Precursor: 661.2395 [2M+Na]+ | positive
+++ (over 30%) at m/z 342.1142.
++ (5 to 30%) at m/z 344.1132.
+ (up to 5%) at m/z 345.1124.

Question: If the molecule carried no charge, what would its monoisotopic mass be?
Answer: 319.1242
Question: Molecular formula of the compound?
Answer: C17H21NO3S
Question: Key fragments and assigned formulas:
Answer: 342.1142 C17H21NNaO3S+
Question: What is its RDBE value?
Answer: 8
Question: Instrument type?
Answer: Bruker timsTOF Pro 2
Question: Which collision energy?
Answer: stepped 20/40/60 eV
Question: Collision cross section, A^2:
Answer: 254.2
